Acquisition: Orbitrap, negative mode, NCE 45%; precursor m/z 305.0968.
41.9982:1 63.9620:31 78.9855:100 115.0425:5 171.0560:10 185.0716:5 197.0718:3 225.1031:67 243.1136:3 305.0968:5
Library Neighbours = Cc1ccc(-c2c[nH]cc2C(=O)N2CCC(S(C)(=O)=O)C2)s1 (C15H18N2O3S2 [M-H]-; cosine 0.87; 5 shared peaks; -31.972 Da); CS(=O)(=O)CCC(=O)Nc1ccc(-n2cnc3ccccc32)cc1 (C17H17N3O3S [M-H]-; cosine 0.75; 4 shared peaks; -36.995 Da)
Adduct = [M-H]-
Candidate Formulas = C15H18N2O3S (+0.9 ppm), C8H18N8OS2 (-1.4 ppm), C15H16ClFN4 (-2.2 ppm), C13H20FO5P (+2.7 ppm), C12H16F2N2O5 (+4.4 ppm); 26 CHNOPSFCl formulas within 5 ppm
Formula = C15H18N2O3S
Precursor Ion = C15H17N2O3S-
Fragments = 225.1031 C14H13N2O-, 197.0718 C12H9N2O-, 185.0716 C11H9N2O-, 171.0560 C10H7N2O-, 115.0425 C8H5N-, 78.9855 CH3O2S-, 63.9620 O2S-
Smiles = CS(=O)(=O)C1CCCN(C(=O)c2ccc3cc[nH]c3c2)C1
